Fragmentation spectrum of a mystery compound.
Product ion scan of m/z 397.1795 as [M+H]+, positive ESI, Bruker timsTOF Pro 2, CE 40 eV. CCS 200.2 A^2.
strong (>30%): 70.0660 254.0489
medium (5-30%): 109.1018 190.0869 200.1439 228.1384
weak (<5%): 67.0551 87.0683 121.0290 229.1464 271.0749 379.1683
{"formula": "C19H28N2O5S", "groups": "amide; alcohol; benzene ring; piperidine", "smiles": "CCCC1(O)CCN(C(=O)c2ccc(S(=O)(=O)CC(=O)N(C)C)cc2)CC1"}
